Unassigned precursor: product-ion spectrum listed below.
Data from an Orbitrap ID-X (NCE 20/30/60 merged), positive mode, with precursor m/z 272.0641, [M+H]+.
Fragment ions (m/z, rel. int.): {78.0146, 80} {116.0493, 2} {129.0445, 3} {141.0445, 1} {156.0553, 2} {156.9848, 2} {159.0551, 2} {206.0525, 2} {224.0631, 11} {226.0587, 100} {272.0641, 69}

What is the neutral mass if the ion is [M+H]+? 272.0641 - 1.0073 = 271.0568 Da.
18 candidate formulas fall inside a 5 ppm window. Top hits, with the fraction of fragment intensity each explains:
C11H8F3N3O2 -0.1 ppm, 99%
C9H5N9O2 +0.7 ppm, 59%
C6H14FN5O2S2 -1.7 ppm, 61%
C12H12F2NO2P -2.0 ppm, 96%
C8H9F4N3O3 -4.4 ppm, 95%
Result: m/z 129.0445 explained (C8H5N2+, C11H8F3N3O2); not explained (C12H12F2NO2P).
Scoring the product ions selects C11H8F3N3O2 (mass error -0.1 ppm, RDBE 8).
Explaining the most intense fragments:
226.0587 C10H7F3N3+, loss of formic acid (or H2O + CO) (CH2O2)
224.0631 C10H8F2N3O+, loss of CHFO
129.0445 C8H5N2+, loss of C3H4F3NO2
Hence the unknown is O=C(O)CNc1nc(C(F)(F)F)nc2ccccc12, corresponding to C11H8F3N3O2.
